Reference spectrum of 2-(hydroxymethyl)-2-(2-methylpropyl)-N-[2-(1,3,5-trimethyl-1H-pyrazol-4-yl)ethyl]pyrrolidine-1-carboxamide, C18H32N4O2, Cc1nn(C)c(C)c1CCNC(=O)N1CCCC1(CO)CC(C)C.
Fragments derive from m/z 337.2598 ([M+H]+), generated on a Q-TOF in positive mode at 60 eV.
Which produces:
79.055 : 4.3 <C6H7+>, 81.058 : 5.5 <C5H7N+>, 81.071 : 9.0 <C6H9+>, 82.066 : 6.6 <C5H8N+>, 96.082 : 4.2 <C6H10N+>, 122.085 : 7.0 <C7H10N2+>
137.108 : 100.0 <C8H13N2+>, 180.114 : 7.1 <C9H14N3O+>
Collision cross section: 176.9
